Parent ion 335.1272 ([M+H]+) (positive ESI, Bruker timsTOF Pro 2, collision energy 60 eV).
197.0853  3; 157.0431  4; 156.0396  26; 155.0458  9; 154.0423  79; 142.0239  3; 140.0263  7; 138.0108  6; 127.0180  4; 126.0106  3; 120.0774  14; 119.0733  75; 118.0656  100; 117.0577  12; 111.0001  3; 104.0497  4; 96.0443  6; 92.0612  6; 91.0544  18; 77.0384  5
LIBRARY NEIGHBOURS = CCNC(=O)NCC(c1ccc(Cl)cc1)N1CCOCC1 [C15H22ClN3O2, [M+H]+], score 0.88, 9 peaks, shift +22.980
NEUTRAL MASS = 334.1197
CANDIDATE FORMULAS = C16H19ClN4O2 (+0.8 ppm), C9H19ClN10S (-1.2 ppm), C12H24ClFO7 (+1.4 ppm), C8H23ClN6O4S (+2.8 ppm); 75 CHNOPSFCl formulas within 10 ppm
FORMULA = C16H19ClN4O2
FRAGMENTS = 154.0423 C8H9ClN+; 140.0263 C7H7ClN+; 119.0733 C8H9N+; 118.0656 C8H8N+; 117.0577 C8H7N+
NAME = 4-(2-chlorophenyl)-N-[(3-methyl-1,2-oxazol-5-yl)methyl]piperazine-1-carboxamide
SMILES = Cc1cc(CNC(=O)N2CCN(c3ccccc3Cl)CC2)on1
